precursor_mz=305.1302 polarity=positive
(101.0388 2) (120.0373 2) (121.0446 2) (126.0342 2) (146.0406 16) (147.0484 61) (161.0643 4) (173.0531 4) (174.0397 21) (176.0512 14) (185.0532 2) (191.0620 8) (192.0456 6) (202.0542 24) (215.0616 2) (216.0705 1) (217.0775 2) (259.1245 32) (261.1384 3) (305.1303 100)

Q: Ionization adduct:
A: [M+H]+
Q: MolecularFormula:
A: C16H17FN2O3
Q: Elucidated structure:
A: CC(C)CC(NC(=O)c1ccc(F)c2ccncc12)C(=O)O
Q: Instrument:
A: Bruker timsTOF Pro 2
Q: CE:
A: 20/40/60 eV combined
Q: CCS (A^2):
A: 174.4
